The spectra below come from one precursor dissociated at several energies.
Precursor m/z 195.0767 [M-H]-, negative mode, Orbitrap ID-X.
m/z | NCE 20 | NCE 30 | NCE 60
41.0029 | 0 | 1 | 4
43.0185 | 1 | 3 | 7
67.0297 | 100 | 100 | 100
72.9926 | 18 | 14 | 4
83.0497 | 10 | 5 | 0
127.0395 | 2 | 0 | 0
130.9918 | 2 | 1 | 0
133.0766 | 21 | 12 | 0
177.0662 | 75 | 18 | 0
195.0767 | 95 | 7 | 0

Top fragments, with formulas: 177.0662 C9H9N2O2-, 133.0766 C8H9N2-, 72.9926 C2HO3-, 67.0297 C3H3N2-. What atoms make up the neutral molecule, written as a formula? C9H12N2O3. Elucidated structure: O=C(O)C1CCC(Cn2ccnc2)O1.
